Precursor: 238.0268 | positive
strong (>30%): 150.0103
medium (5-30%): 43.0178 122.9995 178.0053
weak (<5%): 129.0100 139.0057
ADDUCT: [M+H]+
FORMULA: C11H8ClNO3
PRECURSOR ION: C11H9ClNO3+
GROUPS: carboxylic acid, benzene ring, aryl chloride
SMILES: Cc1oc(-c2ccc(Cl)cc2)nc1C(=O)O
INSTRUMENT: Orbitrap ID-X
COLLISION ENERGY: 60% (normalized)
